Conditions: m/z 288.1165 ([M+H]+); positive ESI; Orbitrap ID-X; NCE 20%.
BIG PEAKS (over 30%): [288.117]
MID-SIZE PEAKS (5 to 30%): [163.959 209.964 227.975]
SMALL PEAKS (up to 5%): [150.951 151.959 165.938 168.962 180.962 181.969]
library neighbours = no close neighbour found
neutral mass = 287.1092
candidate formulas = C15H17N3OS (0.0 ppm), C7H19ClFN7S (-1.0 ppm), C14H19ClFNO2 (+1.4 ppm), C9H20Cl2FN5 (+4.3 ppm), C10H17F4N3S (+4.5 ppm); 13 CHNOPSFCl formulas within 5 ppm
formula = C15H17N3OS
rdbe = 9
smiles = CCNc1nc(-c2ccc3c(c2)CC(=O)N3C)c(C)s1
